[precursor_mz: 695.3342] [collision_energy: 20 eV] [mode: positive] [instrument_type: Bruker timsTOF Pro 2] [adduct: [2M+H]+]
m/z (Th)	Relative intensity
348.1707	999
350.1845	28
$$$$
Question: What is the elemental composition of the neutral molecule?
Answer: C21H21N3O2
Question: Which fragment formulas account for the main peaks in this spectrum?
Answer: 348.1707 C21H22N3O2+
